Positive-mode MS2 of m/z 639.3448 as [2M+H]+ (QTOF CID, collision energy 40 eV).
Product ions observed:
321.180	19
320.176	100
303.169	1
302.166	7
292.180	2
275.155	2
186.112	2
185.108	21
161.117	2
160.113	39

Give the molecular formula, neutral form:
C20H21N3O
Proposed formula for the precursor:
C40H43N6O2+
Major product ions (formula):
320.176 C20H22N3O+, 302.166 C20H20N3+, 185.108 C12H13N2+, 160.113 C11H14N+
Which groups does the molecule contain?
lactam, secondary amine, nitrile, benzene ring
Annotation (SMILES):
Cc1ccc(N2CCCC(NCc3cccc(C#N)c3)C2=O)cc1
